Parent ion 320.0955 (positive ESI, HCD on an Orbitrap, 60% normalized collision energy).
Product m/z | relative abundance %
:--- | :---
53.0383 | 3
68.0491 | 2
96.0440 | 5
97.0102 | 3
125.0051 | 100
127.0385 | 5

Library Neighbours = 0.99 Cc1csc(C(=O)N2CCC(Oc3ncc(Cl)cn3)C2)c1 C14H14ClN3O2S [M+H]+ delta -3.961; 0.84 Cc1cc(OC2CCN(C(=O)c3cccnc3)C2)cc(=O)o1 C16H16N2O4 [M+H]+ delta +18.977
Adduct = [M+H]+
Neutral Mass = 319.0878
Formula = C16H17NO4S
Smiles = c1c(OC2CCN(C(=O)c3ccc(C)s3)C2)cc(C)oc1=O
